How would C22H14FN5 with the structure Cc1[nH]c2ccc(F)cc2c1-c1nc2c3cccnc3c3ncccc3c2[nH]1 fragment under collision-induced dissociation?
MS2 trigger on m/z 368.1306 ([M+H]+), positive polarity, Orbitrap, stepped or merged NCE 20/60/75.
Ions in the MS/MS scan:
- Large (30-100%): 368.1305	167.0604	353.1069	352.0991
- Medium (5-30%): 221.0824	233.0823	205.0635	220.0746	148.0556	193.0634	366.1144	194.0713	326.0956
- Small (0-5%): 147.0479	327.1047	258.0782
